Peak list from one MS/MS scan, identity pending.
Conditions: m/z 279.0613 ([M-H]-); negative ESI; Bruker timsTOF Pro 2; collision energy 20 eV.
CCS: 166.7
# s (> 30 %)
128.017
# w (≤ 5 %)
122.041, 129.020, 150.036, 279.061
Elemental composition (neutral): C13H13FN2O2S
Elucidated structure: COCc1ncc(C(=O)NCc2ccc(F)cc2)s1
